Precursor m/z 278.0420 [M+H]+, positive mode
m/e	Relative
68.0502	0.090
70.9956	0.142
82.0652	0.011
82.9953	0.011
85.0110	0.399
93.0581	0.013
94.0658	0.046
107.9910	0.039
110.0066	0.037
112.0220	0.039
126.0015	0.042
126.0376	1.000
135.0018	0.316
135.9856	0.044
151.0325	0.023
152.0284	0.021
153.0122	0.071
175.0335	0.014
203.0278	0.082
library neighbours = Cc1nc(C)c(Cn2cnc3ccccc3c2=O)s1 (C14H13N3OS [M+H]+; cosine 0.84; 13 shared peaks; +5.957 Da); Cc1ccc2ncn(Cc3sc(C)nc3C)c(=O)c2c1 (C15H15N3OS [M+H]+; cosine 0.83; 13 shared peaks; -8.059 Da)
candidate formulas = C6H10F3N3O4S (+1.1 ppm), C12H11N3OS2 (+1.3 ppm), C11H13ClFNO2S (+2.8 ppm), C10H8N5O3P (-6.3 ppm), C8H8F5NO4 (-9.5 ppm); 46 CHNOPSFCl formulas within 10 ppm
formula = C12H11N3OS2
smiles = Cc1nc(C)c(Cn2cnc3sccc3c2=O)s1
name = 3-[(2,4-dimethyl-1,3-thiazol-5-yl)methyl]-3H,4H-thieno[2,3-d]pyrimidin-4-one
instrument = Bruker timsTOF Pro 2
collision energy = 60 eV
ccs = 162.9
